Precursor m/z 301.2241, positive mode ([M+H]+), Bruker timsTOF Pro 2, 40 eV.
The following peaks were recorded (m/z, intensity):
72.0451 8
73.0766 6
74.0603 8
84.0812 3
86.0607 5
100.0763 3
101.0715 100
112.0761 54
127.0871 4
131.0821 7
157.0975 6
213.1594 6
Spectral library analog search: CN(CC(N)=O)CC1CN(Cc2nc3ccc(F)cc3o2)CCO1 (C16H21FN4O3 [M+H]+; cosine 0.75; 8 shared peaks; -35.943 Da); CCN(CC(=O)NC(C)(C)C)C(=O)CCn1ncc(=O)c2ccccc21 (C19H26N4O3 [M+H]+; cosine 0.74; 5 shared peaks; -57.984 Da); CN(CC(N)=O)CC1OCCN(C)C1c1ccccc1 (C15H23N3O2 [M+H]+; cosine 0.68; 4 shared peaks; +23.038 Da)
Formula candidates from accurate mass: C14H28N4O3 (+2.3 ppm), C12H25FN8 (-6.0 ppm), C9H26F2N8O (-9.8 ppm); 4 CHNOPSFCl formulas within 10 ppm
Give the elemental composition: C14H28N4O3
What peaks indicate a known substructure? 100.0763 = methylene-morpholinium
What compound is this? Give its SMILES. CN(CC(N)=O)CC1CN(CC(=O)NC(C)(C)C)CCO1
